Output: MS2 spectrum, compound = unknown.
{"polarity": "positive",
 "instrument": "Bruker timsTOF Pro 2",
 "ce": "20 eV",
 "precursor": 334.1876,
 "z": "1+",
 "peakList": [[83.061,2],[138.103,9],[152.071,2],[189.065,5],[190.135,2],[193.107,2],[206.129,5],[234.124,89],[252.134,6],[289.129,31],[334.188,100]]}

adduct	[M+H]+
formula	C16H23N5O3
smiles	CCN1C(=O)CCC(C(=O)N2CCNC(=O)C2)C1c1nccn1C
